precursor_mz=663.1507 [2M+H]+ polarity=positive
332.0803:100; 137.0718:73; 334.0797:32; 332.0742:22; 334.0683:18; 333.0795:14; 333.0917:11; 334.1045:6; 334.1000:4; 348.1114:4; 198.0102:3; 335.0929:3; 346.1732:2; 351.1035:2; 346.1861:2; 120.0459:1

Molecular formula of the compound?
C16H14ClN3O3
What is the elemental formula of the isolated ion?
C32H29Cl2N6O6+
Can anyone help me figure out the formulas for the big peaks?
332.0803 C16H15ClN3O3+; 137.0718 C7H9N2O+
What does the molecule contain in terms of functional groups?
amide; benzene ring; aryl chloride
Give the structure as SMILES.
C(N)(=O)c1ccc(NC(=O)CNC(=O)c2cccc(Cl)c2)cc1
MS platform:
Bruker timsTOF Pro 2
Energy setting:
20 eV
CCS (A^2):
253.7
